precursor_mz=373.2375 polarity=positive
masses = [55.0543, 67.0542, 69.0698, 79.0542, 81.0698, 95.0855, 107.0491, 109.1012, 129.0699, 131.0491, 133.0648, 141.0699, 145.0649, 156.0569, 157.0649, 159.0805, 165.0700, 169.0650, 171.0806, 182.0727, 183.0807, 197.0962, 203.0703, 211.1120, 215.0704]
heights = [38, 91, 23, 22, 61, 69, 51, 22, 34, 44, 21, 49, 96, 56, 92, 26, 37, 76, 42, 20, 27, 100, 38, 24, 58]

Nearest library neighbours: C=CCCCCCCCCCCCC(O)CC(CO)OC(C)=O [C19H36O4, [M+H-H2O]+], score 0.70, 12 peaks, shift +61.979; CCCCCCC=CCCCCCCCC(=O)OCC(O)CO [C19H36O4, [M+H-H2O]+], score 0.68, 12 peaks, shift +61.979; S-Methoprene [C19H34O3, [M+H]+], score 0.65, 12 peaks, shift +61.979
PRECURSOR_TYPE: [M+H-H2O]+
Which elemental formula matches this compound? C23H34O5
Ion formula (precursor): C23H33O4+
Sum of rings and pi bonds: 7
What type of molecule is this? Phenoxyacetic acid derivatives
Write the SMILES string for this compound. CCCCCC(O)CCC1C(O)CC2Cc3c(cccc3OCC(=O)O)CC21
Identify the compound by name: Treprostinil
Instrument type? Orbitrap ID-X
CE: NCE 60
